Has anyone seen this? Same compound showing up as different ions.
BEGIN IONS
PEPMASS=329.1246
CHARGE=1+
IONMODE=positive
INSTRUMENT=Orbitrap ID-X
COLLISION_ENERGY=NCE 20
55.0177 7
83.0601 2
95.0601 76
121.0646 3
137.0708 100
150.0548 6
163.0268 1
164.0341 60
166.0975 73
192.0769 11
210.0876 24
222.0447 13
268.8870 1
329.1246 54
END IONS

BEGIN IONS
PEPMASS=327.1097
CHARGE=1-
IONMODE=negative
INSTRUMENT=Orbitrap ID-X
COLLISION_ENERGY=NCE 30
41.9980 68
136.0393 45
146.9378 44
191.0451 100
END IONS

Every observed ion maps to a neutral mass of 328.1173 from 329.1246 as [M+H]+; 328.1170 from 327.1097 as [M-H]-.
Top-ranked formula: C16H16N4O4
Which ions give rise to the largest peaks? from the [M-H]- precursor, 41.9980 CNO-
Resolved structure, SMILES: O=C(Nc1ccc2c(c1)OCO2)N1CC(c2nc(C3CC3)no2)C1
